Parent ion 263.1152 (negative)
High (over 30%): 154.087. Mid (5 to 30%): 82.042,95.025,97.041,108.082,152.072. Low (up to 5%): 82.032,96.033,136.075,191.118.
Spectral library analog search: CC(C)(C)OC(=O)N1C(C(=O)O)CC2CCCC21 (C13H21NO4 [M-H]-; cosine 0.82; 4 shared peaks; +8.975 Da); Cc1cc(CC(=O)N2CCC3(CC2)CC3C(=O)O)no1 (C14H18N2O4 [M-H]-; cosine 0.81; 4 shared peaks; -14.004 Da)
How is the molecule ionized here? [M-H]-
Anyone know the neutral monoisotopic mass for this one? 264.1222
Formula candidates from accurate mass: C12H16N4O3 (+0.9 ppm), C9H17FN4O4 (-3.4 ppm), C7H17ClN8O (+4.1 ppm); 12 CHNOPSFCl formulas within 10 ppm
Determine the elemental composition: C12H16N4O3
Functional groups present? carboxylic acid; amide; pyrrolidine
Can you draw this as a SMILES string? Cn1cc(C(=O)N2CCC3(C(=O)O)CCCC23)nn1
Instrument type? Bruker timsTOF Pro 2
CE: 40 eV
Collision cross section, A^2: 163.1
